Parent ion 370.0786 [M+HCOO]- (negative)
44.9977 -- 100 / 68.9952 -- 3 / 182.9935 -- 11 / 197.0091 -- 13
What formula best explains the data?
C12H15ClF3N3O2
Interpreted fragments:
197.0091 C6H5ClF3N2-, 182.9935 C5H3ClF3N2-, 68.9952 CF3-
RDBE:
5
Structural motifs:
amide; pyrazole; trifluoromethyl; aryl chloride
Elucidated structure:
Cc1c(Cl)c(C(F)(F)F)nn1CC(=O)NCC1CCCO1
Q: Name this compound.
2-[4-chloro-5-methyl-3-(trifluoromethyl)-1H-pyrazol-1-yl]-N-(tetrahydro-2-furanylmethyl)acetamide
Which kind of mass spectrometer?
Orbitrap ID-X
Which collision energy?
60% (normalized)
